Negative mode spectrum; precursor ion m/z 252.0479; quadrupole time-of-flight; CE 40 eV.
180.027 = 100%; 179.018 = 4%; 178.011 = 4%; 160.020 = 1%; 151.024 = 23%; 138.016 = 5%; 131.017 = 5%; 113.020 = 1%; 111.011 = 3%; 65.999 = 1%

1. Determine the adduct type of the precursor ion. [M-H]-
2. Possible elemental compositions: C12H9F2NO3 (+0.5 ppm), C7H12F5NOS (-3.2 ppm), C15H11NOS (-3.8 ppm); 20 CHNOPSFCl formulas within 10 ppm
3. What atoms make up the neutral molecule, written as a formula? C12H9F2NO3
4. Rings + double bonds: 8
5. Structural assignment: c12ncc(C(=O)OCC)c(O)c1ccc(F)c2F
